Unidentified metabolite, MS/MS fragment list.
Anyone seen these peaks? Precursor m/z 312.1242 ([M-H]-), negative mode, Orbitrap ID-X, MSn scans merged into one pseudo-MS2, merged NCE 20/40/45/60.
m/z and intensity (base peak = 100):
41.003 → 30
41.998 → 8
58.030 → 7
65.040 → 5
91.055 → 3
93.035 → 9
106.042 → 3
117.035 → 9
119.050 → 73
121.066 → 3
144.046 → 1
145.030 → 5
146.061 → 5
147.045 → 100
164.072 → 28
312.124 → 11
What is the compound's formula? C18H19NO4. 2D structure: O=C(NCCc1ccc2c(c1)OCO2)c1ccccc1CCO.
